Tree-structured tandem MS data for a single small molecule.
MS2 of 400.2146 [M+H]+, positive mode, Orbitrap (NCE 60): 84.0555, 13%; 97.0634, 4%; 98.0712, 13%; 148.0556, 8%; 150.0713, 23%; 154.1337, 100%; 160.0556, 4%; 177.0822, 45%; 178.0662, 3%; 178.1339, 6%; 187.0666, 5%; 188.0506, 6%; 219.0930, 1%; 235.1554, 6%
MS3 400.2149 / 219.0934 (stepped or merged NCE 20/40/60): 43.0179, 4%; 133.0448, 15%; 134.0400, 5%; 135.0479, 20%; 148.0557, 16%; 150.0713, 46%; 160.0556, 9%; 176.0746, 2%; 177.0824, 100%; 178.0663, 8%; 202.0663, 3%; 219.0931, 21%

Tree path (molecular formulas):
C21H27FN5O2+, minus C9H15N3O gives C12H12FN2O+
formula	C21H26FN5O2
smiles	CC(=O)NC(Cc1c[nH]c2cc(F)ccc12)C(=O)Nc1cc(CC(C)(C)C)[nH]n1
